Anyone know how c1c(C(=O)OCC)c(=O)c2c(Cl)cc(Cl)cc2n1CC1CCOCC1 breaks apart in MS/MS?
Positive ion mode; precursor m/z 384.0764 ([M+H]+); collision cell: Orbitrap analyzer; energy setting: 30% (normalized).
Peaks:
> 30 %: 356.0445 [C16H16Cl2NO4+]	99.0801 [C6H11O+]
5–30 %: 338.0341 [C16H14Cl2NO3+]	384.0760 [C18H20Cl2NO4+]
≤ 5 %: 69.0696 [C5H9+]	81.0695 [C6H9+]
